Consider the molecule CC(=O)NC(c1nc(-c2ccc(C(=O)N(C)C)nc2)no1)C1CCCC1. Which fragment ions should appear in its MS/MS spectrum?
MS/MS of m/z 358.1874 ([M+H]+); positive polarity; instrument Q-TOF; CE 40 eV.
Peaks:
ABUNDANT, 30-100%: [285.1356,98.0970]
LESS ABUNDANT, 5-30%: [96.0812,243.1248,174.0548,215.1291,303.1458,175.0623,226.0983,148.0508,121.0405,176.0826,162.0669,140.1075,242.1182,197.0588]
CCS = 196.5
